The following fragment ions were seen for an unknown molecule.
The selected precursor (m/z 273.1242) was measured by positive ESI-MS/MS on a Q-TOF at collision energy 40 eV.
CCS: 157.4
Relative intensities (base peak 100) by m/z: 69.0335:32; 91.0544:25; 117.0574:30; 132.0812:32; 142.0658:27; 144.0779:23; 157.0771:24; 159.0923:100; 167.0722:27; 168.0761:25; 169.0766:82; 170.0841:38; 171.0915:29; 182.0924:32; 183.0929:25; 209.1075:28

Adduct [M+H]+ -> M = 273.1242 - 1.0073 = 272.1169 Da
Tolerance 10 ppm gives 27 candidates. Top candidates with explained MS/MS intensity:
C13H21O4P -3.0 ppm, 71%
C15H16N2O3 +3.1 ppm, 96%
C13H13FN6 -6.1 ppm, 81%
C9H17N6O2P +6.8 ppm, 95%
C8H13FN8O2 +8.7 ppm, 95%
The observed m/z 209.1075 matches C14H13N2+, which is contained in C15H16N2O3 and absent from C9H17N6O2P.
The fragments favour C15H16N2O3 (+3.1 ppm; RDBE 9).
Fragment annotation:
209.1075 C14H13N2+, loss of CH4O3
171.0915 C11H11N2+, loss of C4H6O3
170.0841 C11H10N2+, loss of C4H7O3
169.0766 C11H9N2+, loss of C4H8O3
159.0923 C10H11N2+, loss of C5H6O3
142.0658 C10H8N+, loss of C5H9NO3
69.0335 C4H5O+, loss of C11H12N2O2
These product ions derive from Cc1ccccc1-n1nccc1C1OCCC1C(=O)O, molecular formula C15H16N2O3.
